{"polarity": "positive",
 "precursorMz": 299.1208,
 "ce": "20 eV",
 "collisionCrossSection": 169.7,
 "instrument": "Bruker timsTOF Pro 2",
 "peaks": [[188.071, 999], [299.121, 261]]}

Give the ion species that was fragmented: [M+H]+. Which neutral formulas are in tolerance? C15H20FO3P (+0.4 ppm), C14H16F2N2O3 (+2.1 ppm), C18H19O2P (+4.2 ppm), C9H17ClF2N6O (+5.0 ppm), C22H15F (-7.6 ppm); 37 CHNOPSFCl formulas within 10 ppm. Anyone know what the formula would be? C14H16F2N2O3. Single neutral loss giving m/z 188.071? C3H7F2NO. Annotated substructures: amide, lactam, alcohol, benzene ring. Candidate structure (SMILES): CN1C(=O)CCc2cc(C(=O)NCC(O)C(F)F)ccc21.
